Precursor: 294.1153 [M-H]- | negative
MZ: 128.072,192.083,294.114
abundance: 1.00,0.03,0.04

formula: C15H18FNO4
rdbe: 7
smiles: COc1ccc(CC(=O)N2CCCCC2C(=O)O)cc1F
name: (2R)-1-[2-(3-fluoro-4-methoxyphenyl)acetyl]piperidine-2-carboxylic acid
instrument: Bruker timsTOF Pro 2
collision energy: 20/40/60 eV combined
ccs: 180.3
